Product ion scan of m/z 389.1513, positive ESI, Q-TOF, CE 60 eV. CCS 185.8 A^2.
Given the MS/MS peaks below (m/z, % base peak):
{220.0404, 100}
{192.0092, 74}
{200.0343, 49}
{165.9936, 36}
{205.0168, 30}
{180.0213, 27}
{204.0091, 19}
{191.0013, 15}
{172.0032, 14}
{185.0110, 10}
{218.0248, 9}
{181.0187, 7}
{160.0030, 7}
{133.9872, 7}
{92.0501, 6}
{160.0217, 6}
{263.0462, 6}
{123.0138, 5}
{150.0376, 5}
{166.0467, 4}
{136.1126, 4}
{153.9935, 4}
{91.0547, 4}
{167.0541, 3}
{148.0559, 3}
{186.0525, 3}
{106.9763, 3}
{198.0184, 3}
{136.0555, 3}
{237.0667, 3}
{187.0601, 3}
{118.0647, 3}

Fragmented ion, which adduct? [M+H]+
Enter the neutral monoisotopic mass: 388.1432
State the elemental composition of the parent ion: C18H24F3N2O2S+
MS2 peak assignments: 220.0404 C9H9F3NS+; 200.0343 C9H8F2NS+; 192.0092 C7H5F3NS+
Which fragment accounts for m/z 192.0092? C7H5F3NS+
Determine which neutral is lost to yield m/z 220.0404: C9H15NO2
From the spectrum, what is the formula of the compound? C18H23F3N2O2S
What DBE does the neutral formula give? 7
Present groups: amide, piperidine, thiazole, trifluoromethyl
Proposed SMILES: C=C(C)C1OCCCC1C(=O)N1CCC(c2nc(C(F)(F)F)cs2)CC1
